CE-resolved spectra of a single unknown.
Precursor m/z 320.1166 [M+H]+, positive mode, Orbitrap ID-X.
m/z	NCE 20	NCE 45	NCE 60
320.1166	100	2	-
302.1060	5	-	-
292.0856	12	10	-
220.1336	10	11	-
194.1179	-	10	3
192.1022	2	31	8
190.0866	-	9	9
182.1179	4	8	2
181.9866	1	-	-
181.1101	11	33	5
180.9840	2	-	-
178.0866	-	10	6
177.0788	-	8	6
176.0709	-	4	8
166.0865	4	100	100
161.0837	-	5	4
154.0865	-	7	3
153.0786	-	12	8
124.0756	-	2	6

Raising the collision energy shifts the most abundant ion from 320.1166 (C13H22NO6S+) to 166.0865 (C9H12NO2+).
{"formula": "C13H21NO6S", "class": "Benzenoids > Benzene and substituted derivatives > Methoxybenzenes", "name": "DAOS", "smiles": "CCN(CC(O)CS(=O)(=O)O)c1cc(OC)cc(OC)c1"}
